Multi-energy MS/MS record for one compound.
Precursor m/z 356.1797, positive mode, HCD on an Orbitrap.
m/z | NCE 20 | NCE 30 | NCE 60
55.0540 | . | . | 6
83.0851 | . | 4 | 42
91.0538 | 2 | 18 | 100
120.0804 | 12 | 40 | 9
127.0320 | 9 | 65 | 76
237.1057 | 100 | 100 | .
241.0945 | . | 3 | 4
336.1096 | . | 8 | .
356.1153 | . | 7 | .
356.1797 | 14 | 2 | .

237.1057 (C12H17N2OS+) is most intense at low collision energy but is overtaken by 91.0538 (C7H7+) at high collision energy.
Adduct	[M+H]+
Formula	C20H25N3OS
Name	N-{5-BENZYL-4H,5H,6H,7H-[1,3]THIAZOLO[5,4-C]PYRIDIN-2-YL}CYCLOHEXANECARBOXAMIDE
Smiles	O=C(Nc1nc2c(s1)CN(Cc1ccccc1)CC2)C1CCCCC1
